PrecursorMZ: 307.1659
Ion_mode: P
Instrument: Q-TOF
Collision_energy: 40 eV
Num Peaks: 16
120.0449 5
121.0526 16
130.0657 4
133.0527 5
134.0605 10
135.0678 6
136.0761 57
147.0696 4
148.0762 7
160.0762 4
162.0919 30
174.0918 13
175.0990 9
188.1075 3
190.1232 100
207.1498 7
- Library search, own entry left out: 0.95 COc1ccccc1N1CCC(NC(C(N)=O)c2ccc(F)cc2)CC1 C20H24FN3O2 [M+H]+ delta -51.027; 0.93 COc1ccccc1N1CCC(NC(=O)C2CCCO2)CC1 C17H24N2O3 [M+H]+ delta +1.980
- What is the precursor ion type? [M+H]+
- Neutral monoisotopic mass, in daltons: 306.1580
- Formula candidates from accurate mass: C16H22N2O4 (+2.2 ppm), C10H23N6O3P (+5.5 ppm), C14H19FN6O (-5.9 ppm); 24 CHNOPSFCl formulas within 10 ppm
- Suggest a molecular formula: C16H22N2O4
- Translate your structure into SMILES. COc1ccccc1N1CCC(NC(=O)C(C)C(=O)O)CC1
- Compound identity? 2-{[1-(2-methoxyphenyl)piperidin-4-yl]carbamoyl}-2-methylacetic acid
